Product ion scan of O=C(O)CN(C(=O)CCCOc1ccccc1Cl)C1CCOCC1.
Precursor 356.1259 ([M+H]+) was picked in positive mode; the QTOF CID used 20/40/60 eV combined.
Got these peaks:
<peaks>
1) 69.0338 (30) C4H5O+
2) 88.0396 (12) C3H6NO2+
3) 98.0602 (39) C5H8NO+
4) 110.9997 (2) C6H4Cl+
5) 114.0916 (5) C6H12NO+
6) 141.0110 (15) C7H6ClO+
7) 144.0660 (29) C6H10NO3+
8) 155.0256 (5) C8H8ClO+
9) 160.0977 (100) C7H14NO3+
10) 179.0260 (5) C10H8ClO+
11) 197.0372 (62) C10H10ClO2+
12) 228.1238 (38) C11H18NO4+
13) 356.1307 (8)
</peaks>
CCS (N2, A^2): 182.7
